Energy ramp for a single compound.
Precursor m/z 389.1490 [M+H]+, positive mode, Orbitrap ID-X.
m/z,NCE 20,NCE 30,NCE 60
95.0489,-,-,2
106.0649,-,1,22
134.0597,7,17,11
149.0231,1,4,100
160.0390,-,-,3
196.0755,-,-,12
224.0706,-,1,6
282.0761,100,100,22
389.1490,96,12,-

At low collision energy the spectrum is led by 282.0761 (C16H12NO4+); at high energy, 149.0231 (C8H5O3+) takes over.
Q: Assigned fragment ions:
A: 282.0761 C16H12NO4+, 196.0755 C13H10NO+, 149.0231 C8H5O3+, 134.0597 C8H8NO+, 106.0649 C7H8N+
Q: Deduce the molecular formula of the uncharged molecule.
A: C23H20N2O4
Q: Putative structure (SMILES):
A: Cc1ccc(C(=O)N(C)c2ccccc2)cc1NC(=O)c1ccc2c(c1)OCO2
